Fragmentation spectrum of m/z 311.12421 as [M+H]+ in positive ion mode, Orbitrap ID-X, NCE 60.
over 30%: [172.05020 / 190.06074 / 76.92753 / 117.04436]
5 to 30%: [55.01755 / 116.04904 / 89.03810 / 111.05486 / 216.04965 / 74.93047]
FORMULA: C15H14N6O2
SMILES: Cc1noc(C2CN(C(=O)c3cnn(-c4ccccc4)n3)C2)n1
